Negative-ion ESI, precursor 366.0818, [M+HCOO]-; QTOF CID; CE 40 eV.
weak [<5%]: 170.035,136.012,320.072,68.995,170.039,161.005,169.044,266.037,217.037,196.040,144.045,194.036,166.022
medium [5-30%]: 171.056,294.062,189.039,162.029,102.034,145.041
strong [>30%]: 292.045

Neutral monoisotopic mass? 321.0837
Ion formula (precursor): C15H11F3N5O3-
Which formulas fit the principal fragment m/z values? 294.062 C12H7F3N5O-; 292.045 C12H5F3N5O-; 189.039 C6H4F3N4-; 171.056 C10H7N2O-; 162.029 C5H3F3N3-; 145.041 C8H5N2O-; 136.012 C3HF3N3-; 102.034 C7H4N-
Assignment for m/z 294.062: C12H7F3N5O-
Precursor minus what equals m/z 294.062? C3H4O2
Identify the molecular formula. C14H10F3N5O
Unsaturation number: 11
Please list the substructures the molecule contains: amide; nitrile; benzene ring; trifluoromethyl
Connectivity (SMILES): N#Cc1cccc(C(=O)N2CCn3c(nnc3C(F)(F)F)C2)c1
